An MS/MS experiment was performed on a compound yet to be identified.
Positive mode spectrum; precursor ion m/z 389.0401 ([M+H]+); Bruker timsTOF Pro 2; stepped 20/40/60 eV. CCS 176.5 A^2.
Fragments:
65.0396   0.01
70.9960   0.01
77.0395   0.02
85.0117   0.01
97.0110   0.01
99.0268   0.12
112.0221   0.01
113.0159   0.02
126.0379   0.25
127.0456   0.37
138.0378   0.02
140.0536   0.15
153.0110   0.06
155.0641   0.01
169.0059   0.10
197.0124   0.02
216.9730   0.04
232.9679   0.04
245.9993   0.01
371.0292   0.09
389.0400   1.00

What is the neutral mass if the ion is [M+H]+? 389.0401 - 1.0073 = 388.0328 Da.
234 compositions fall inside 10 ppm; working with C15H17ClN2O4S2 (+2.6 ppm; RDBE 8).
With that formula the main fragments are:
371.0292 C15H16ClN2O3S2+, loss of water (H2O)
169.0059 C8H6ClO2+, loss of C7H12N2O2S2
140.0536 C7H10NS+, loss of C8H8ClNO4S
127.0456 C6H9NS+, loss of C9H9ClNO4S
126.0379 C6H8NS+, loss of C9H10ClNO4S
The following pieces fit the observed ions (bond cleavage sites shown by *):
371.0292 *C(=O)c1cc(S(=O)(=O)NCCc2sc(C)nc2C)cc(C)c1Cl
169.0059 *c1cc(C)c(Cl)c(C(=O)O)c1
140.0536 *CCc1sc(C)nc1C
127.0456 *Cc1sc(C)nc1C
Record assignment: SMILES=Cc1nc(C)c(CCNS(=O)(=O)c2cc(C)c(Cl)c(C(=O)O)c2)s1; formula=C15H17ClN2O4S2
